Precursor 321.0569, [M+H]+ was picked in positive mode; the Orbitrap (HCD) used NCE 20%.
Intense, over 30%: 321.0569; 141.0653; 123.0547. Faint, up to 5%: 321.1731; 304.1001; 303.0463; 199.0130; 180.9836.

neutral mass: 320.0499
precursor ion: C14H14ClN4OS+
fragments: 123.0547 C6H7N2O+
formula: C14H13ClN4OS
rdbe: 10
groups: amide; benzene ring; pyrazole; thiazole; aryl chloride
smiles: CCn1ccc(C(=O)Nc2nc3c(C)cc(Cl)cc3s2)n1
